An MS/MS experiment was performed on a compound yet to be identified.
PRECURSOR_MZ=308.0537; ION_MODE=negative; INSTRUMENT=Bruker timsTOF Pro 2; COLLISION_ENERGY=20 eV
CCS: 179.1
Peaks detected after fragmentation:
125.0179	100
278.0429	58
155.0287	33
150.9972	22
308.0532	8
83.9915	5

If [M-H]- is correct, the neutral compound is 308.0537 + 1.0073 = 309.0610 Da.
66 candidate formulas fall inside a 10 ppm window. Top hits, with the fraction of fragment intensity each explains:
C13H15N3O2S2 +1.3 ppm, 100%
C10H16FN3O3S2 -2.4 ppm, 73%
C12H17ClFNO3S +2.6 ppm, 85%
C8H10F3N7OS -3.2 ppm, 73%
C10H13F2N3O4S +4.8 ppm, 73%
The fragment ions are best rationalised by C13H15N3O2S2 (delta +1.3 ppm, RDBE 8).
Can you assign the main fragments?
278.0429 C12H12N3OS2-, loss of formaldehyde (CH2O)
155.0287 C6H7N2OS-, loss of C7H7NOS
150.9972 C6H3N2OS-, loss of C7H11NOS
125.0179 C5H5N2S-, loss of C8H9NO2S
83.9915 C3H2NS-, loss of C10H12N2O2S
Which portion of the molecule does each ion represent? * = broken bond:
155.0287 *Nc1nc2c(s1)COCC2
150.9972 *NC(=O)NCc1ccc(*)s1
Spectrum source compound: Cc1ccc(CNC(=O)Nc2nc3c(s2)COCC3)s1, C13H15N3O2S2.
